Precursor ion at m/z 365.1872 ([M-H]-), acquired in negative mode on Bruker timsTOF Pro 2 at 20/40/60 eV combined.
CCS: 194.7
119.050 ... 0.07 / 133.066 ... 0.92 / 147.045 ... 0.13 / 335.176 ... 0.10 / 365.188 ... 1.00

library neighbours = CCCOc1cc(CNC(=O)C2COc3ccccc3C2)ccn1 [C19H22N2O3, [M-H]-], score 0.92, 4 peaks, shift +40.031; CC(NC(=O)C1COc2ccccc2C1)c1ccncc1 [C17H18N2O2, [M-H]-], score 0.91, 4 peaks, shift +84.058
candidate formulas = C22H26N2O3 (+0.4 ppm), C14H28ClFN6O2 (-0.4 ppm), C17H27ClN6O (+2.7 ppm), C17H24F2N6O (-9.5 ppm); 49 CHNOPSFCl formulas within 10 ppm
formula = C22H26N2O3
fragments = 335.176 C21H23N2O2-, 147.045 C9H7O2-, 133.066 C9H9O-
neutral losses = CH2O (formaldehyde) to 335.176
name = N-({3-[(butan-2-yl)carbamoyl]phenyl}methyl)-3,4-dihydro-2H-1-benzopyran-3-carboxamide
smiles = CCC(C)NC(=O)c1cccc(CNC(=O)C2COc3ccccc3C2)c1
